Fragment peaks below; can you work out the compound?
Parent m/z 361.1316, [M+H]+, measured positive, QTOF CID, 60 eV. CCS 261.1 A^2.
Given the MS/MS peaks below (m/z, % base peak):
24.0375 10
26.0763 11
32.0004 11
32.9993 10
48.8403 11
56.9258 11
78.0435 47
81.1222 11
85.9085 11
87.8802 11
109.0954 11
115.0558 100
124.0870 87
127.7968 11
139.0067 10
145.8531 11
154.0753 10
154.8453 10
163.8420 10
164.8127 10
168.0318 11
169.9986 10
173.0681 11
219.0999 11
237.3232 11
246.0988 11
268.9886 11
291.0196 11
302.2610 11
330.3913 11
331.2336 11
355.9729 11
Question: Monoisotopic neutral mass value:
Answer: 360.1241
Question: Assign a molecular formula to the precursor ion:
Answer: C19H22ClN2O3+
Question: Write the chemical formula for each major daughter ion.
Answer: 246.0988 C13H14N2O3+; 173.0681 C10H9N2O+
Question: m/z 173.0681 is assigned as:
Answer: C10H9N2O+
Question: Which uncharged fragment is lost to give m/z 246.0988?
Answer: C6H8Cl
Question: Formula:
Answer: C19H21ClN2O3
Question: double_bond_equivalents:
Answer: 10
Question: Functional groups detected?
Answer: amide, benzene ring, aryl chloride
Question: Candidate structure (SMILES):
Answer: CCOc1c(Cl)cccc1CC(=O)NC(C)(C(N)=O)c1ccccc1
